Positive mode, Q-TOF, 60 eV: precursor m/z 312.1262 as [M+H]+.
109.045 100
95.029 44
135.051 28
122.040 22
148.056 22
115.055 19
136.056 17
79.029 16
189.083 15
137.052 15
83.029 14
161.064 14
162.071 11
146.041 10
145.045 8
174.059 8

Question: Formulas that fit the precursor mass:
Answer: C16H14FN5O (+2.2 ppm), C14H19FN3O2P (-3.1 ppm), C10H16F3N5O3 (-5.1 ppm), C19H13N5 (+5.9 ppm), C11H17N7O2S (+8.0 ppm); 36 CHNOPSFCl formulas within 10 ppm
Question: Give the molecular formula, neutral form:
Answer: C16H14FN5O
Question: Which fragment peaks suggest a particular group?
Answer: 109.045 = fluorobenzyl
Question: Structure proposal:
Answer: c1cc(-n2ccc(CCNC(=O)c3cnccn3)n2)ccc1F
